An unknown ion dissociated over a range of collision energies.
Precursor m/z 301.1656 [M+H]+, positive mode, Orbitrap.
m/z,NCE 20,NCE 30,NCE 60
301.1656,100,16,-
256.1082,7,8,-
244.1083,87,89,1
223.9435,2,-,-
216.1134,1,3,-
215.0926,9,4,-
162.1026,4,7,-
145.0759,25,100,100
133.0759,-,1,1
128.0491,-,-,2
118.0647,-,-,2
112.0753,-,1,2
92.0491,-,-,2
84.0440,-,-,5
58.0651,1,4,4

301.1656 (C16H21N4O2+) rules the low-energy spectrum, and 145.0759 (C9H9N2+) rules the high-energy one.
Major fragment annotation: 244.1083 C13H14N3O2+, 145.0759 C9H9N2+. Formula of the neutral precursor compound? C16H20N4O2. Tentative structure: n1(C)c(CNC(=O)C2CC(=O)N(CC)C2)nc2ccccc21.
